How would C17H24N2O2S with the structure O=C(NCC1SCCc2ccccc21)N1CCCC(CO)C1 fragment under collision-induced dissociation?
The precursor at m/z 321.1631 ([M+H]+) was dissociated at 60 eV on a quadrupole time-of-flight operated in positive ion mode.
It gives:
[[129.070, 100] = C10H9+|[128.062, 54] = C10H8+|[79.054, 40] = C6H7+|[81.070, 38] = C6H9+|[98.097, 21] = C6H12N+|[127.054, 16] = C10H7+|[116.107, 15] = C6H14NO+|[163.058, 14] = C10H11S+|[88.039, 14]|[77.039, 12] = C6H5+|[115.055, 11] = C9H7+|[135.026, 10] = C8H7S+]
